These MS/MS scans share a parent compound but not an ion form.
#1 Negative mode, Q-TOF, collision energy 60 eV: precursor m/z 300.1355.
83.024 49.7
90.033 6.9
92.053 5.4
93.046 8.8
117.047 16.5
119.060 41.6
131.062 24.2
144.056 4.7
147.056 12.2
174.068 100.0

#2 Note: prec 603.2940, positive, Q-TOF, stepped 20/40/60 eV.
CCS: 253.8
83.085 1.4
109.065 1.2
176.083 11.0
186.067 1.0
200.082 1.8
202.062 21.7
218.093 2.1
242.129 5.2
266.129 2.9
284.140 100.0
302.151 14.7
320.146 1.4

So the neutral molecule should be 301.1428 from 300.1355 as [M-H]-, 301.1434 from 603.2940 as [2M+H]+.
- Which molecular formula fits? C16H19N3O3
- Annotate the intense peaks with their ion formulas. from the [M-H]- precursor, 174.068 C9H8N3O-; 144.056 C8H6N3-; 131.062 C8H7N2-; 92.053 C6H6N-; 83.024 C3H3N2O-
- Report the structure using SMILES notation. O=C(CC1(O)CCCC1)Nc1cccc(-n2cc[nH]c2=O)c1
